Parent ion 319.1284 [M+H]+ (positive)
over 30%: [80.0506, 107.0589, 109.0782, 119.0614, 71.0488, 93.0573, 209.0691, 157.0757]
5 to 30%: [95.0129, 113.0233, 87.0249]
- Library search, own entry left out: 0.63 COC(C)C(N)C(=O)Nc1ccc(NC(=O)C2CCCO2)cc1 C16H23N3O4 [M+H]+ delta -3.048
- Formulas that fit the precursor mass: C16H18N2O5 (-1.4 ppm), C8H23ClN6O3S (-9.3 ppm), C16H27ClS2 (-9.9 ppm); 57 CHNOPSFCl formulas within 10 ppm
- What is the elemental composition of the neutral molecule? C16H18N2O5
- Give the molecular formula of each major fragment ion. 119.0614 C7H7N2+, 107.0589 C6H7N2+, 80.0506 C5H6N+
- RDB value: 9
- What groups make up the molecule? carboxylic acid, amide, benzene ring
- Proposed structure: O=C(Nc1ccc(NC(=O)C2(C(=O)O)CC2)cc1)C1CCCO1
- Identity: 1-{[4-(oxolane-2-amido)phenyl]carbamoyl}cyclopropane-1-carboxylic acid
- Instrument: Bruker timsTOF Pro 2
- CE: 60 eV
- CCS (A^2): 182.9
